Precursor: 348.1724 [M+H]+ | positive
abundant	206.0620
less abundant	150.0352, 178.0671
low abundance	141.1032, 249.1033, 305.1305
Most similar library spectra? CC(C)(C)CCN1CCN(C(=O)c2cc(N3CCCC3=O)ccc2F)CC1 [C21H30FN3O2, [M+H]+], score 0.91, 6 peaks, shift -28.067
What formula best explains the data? C18H22FN3O3
Note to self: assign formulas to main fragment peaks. 206.0620 C11H9FNO2+, 178.0671 C10H9FNO+, 150.0352 C8H5FNO+
Can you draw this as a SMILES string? O=C(c1cc(N2CCCC2=O)ccc1F)N1CCN2CCOCC2C1
Instrument: Bruker timsTOF Pro 2
Collision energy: 40 eV
CCS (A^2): 178.9
